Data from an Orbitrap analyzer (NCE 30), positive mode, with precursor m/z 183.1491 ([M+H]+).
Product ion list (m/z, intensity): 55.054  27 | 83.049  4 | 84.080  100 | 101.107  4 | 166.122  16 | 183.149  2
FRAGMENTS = 166.122 C10H16NO+; 84.080 C5H10N+; 55.054 C4H7+
FORMULA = C10H18N2O
RDBE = 3
GROUPS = amide; primary amine; piperidine
SMILES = NC1CCCN(C(=O)C2CCC2)C1
NAME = 1-Cyclobutanecarbonylpiperidin-3-amine
